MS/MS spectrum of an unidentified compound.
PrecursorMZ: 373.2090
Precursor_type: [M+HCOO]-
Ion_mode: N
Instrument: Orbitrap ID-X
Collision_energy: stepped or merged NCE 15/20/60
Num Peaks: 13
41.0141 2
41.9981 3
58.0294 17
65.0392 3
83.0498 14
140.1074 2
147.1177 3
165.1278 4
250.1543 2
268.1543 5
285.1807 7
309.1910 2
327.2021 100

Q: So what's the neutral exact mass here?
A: 328.2111
Q: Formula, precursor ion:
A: C16H29N4O6-
Q: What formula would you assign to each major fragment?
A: 268.1543 C14H22NO4-, 83.0498 C5H7O-, 58.0294 C2H4NO-
Q: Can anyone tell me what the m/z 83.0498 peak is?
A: C5H7O-
Q: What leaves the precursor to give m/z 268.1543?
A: C2H7N3O2
Q: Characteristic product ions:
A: 41.9981 = cyanate
Q: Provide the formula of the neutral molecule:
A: C15H28N4O4
Q: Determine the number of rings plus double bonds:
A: 4
Q: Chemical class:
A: Organic acids and derivatives > Carboxylic acids and derivatives > Amino acids, peptides, and analogues
Q: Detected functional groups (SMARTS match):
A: carboxylic acid; amide; alcohol; guanidine
Q: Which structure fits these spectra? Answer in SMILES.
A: CCC(CC)C(NC(C)=O)C1C(N=C(N)N)CC(C(=O)O)C1O
Q: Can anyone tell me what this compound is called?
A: Peramivir
